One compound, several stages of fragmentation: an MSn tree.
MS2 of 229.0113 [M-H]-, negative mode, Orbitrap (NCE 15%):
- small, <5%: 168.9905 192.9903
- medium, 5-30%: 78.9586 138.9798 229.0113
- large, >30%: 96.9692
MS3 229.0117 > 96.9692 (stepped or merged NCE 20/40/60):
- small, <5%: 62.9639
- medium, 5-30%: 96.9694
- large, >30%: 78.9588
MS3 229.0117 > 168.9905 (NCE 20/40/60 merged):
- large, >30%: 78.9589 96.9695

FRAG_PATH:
C5H10O8P- -(C5H8O4)-> H2O4P-
C5H10O8P- -(C2H4O2)-> C3H6O6P-
What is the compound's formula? C5H11O8P. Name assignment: ribose-5-phosphate. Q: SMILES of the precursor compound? O=CC(O)C(O)C(O)COP(=O)(O)O.
